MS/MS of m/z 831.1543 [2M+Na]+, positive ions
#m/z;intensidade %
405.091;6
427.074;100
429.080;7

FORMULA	C22H16N2O4S
INSTRUMENT	Bruker timsTOF Pro 2
COLLISION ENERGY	20 eV
CCS	269.4
